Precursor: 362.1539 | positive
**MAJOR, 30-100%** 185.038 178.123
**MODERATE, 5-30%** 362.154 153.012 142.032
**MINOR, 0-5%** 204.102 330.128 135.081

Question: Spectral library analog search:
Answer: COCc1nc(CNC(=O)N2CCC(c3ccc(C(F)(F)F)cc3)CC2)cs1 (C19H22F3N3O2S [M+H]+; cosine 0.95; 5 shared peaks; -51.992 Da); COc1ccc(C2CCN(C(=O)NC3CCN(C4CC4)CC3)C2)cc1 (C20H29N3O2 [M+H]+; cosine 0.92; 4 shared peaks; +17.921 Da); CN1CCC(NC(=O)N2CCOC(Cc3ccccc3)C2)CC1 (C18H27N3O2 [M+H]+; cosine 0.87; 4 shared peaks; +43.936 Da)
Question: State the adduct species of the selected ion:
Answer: [M+H]+
Question: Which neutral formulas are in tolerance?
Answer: C18H23N3O3S (+1.7 ppm), C23H20FNO2 (-3.3 ppm), C12H23ClF3N5O2 (-7.2 ppm), C15H24ClF4NO2 (+9.6 ppm); 77 CHNOPSFCl formulas within 10 ppm
Question: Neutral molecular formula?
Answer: C18H23N3O3S
Question: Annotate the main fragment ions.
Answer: 178.123 C11H16NO+; 153.012 C6H5N2OS+; 142.032 C6H8NOS+
Question: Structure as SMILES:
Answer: COCc1nc(CNC(=O)N2CCOC(C)(c3ccccc3)C2)cs1
Question: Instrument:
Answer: Bruker timsTOF Pro 2
Question: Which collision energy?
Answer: 20 eV
Question: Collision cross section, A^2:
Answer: 182.8
